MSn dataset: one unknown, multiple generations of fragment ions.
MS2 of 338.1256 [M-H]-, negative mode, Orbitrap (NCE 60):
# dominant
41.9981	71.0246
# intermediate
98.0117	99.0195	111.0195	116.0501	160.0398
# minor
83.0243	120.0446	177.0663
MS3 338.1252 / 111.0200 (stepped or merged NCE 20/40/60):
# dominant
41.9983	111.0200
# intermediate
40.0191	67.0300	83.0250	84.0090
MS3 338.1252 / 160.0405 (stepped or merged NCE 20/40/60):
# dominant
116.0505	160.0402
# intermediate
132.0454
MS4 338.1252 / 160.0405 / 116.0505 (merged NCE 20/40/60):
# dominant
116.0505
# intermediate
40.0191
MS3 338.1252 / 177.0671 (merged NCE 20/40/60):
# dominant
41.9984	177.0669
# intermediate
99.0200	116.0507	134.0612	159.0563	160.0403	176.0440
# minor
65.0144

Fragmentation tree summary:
C17H16N5O3-, minus C13H13N3O gives C4H3N2O2-
C17H16N5O3-, minus C8H10N4O gives C9H6NO2-, minus CO2 gives C8H6N-
C17H16N5O3-, minus C8H7N3O gives C9H9N2O2-
What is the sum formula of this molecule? C17H17N5O3. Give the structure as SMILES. Cn1cccc1-c1noc(CNC(=O)CNC(=O)c2ccccc2)n1.
